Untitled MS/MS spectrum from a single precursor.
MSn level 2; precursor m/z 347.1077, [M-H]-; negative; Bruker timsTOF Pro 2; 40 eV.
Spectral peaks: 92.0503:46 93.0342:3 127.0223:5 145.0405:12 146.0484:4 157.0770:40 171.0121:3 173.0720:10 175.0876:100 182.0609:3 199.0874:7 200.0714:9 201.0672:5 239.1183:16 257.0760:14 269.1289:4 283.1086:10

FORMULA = C17H20N2O4S
SMILES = O=C(CC1(C(=O)O)CCSC1)Nc1ccccc1C(=O)NC1CC1
